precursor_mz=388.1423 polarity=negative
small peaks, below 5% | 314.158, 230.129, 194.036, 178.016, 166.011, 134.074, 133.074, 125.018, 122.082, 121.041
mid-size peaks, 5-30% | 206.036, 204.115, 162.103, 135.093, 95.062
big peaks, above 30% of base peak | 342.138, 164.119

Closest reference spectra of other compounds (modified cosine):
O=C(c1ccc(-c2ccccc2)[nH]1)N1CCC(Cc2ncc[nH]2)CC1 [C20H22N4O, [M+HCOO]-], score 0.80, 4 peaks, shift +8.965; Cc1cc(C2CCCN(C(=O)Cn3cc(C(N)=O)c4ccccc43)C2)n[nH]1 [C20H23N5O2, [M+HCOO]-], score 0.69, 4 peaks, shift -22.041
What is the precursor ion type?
[M+HCOO]-
Exact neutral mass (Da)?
343.1451
Which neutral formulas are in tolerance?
C12H19ClFN9 (+1.5 ppm), C14H27F2NO2S2 (-3.0 ppm), C19H22ClN3O (-3.0 ppm), C17H23F2NO2S (+6.8 ppm), C18H27Cl2NO (-8.4 ppm); 48 CHNOPSFCl formulas within 10 ppm
Proposed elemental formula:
C19H22ClN3O
Neutral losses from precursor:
CH2O2 (formic acid from the adduct) to 342.138
Structure, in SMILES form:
Cc1cc(C2CCCN(C(=O)C3CC3c3cccc(Cl)c3)C2)n[nH]1
Instrument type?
Bruker timsTOF Pro 2
CE:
40 eV
CCS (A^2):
196.3
